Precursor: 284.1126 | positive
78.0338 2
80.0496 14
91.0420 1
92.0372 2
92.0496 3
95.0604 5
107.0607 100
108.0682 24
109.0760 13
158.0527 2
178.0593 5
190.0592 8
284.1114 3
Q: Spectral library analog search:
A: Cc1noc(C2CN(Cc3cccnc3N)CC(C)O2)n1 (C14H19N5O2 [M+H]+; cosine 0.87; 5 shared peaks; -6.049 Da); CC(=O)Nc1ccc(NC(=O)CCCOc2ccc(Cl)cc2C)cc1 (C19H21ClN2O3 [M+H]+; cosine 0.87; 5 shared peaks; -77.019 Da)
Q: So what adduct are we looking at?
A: [M+H]+
Q: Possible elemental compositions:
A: C12H12F3N5 (+3.0 ppm), C11H16F3NO4 (+7.7 ppm), C9H16F3N5S (-8.9 ppm); 21 CHNOPSFCl formulas within 10 ppm
Q: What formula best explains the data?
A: C12H12F3N5
Q: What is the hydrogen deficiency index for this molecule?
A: 8
Q: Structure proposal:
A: CN(Cc1ccc(N)nc1)c1nccc(C(F)(F)F)n1
Q: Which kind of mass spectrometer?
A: Bruker timsTOF Pro 2
Q: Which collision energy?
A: 40 eV
Q: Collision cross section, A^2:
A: 160.0
